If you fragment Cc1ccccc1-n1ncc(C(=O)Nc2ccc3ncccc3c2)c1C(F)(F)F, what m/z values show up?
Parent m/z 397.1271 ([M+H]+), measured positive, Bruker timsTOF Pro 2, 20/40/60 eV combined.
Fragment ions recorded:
101.0387 24
117.0579 57
118.0650 30
128.0500 454 C9H6N+
145.0764 68 C9H9N2+
146.0607 161
148.0571 27
171.0559 86 C10H7N2O+
233.0528 31 C12H7F2N2O+
253.0587 40 C12H8F3N2O+
377.1217 182 C21H15F2N4O+
397.1285 999 C21H16F3N4O+
Ion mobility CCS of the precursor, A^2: 196.1
